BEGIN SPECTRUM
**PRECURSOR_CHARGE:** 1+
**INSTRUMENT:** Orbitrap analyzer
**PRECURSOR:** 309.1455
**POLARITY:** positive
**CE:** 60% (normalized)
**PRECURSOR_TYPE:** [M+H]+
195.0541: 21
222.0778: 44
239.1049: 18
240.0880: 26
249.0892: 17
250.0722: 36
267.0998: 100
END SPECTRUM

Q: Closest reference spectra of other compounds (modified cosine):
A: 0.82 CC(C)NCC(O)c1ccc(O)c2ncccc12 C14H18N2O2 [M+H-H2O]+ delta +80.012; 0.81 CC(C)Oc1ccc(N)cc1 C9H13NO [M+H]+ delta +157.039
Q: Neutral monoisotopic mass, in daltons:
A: 308.1386
Q: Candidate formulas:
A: C16H24N2S2 (+0.4 ppm), C16H16N6O (-1.1 ppm), C21H18F2 (+1.8 ppm), C10H21ClF4N4 (-2.8 ppm); 17 CHNOPSFCl formulas within 5 ppm
Q: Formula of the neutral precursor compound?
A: C16H16N6O
Q: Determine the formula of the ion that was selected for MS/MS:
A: C16H17N6O+
Q: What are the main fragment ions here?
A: 267.0998 C13H11N6O+; 250.0722 C13H8N5O+; 249.0892 C13H9N6+; 239.1049 C12H11N6+; 222.0778 C12H8N5+
Q: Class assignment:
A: Organoheterocyclic compounds > Indoles and derivatives > Hydroxyindoles
Q: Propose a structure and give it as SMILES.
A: CC(C)n1nc(-c2cc3cc(O)ccc3[nH]2)c2c(N)ncnc21
